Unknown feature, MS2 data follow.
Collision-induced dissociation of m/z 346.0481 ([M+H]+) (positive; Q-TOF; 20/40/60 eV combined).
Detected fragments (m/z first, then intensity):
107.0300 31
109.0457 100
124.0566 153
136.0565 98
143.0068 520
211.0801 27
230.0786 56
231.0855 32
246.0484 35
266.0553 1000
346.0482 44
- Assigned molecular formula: C15H14ClF2NO2S
- 2D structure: CS(=O)(=O)Cc1cc(F)ccc1NCc1cc(Cl)ccc1F
